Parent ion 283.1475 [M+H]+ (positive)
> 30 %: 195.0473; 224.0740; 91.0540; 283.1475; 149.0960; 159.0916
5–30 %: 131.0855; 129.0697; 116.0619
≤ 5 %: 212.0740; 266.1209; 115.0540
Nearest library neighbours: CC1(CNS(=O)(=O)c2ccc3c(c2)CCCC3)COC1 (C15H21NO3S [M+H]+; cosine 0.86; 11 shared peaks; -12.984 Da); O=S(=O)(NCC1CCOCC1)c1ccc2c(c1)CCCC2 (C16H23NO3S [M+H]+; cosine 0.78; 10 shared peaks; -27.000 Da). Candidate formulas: C14H22N2O2S (+0.1 ppm), C12H24FO4P (+2.1 ppm), C9H23ClN6S (+3.1 ppm); 11 CHNOPSFCl formulas within 5 ppm. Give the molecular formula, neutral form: C14H22N2O2S. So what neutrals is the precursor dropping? H3N (ammonia) to 266.1209. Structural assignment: CC(N)CCNS(=O)(=O)c1ccc2c(c1)CCCC2. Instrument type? Orbitrap ID-X. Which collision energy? merged NCE 20/30/60.
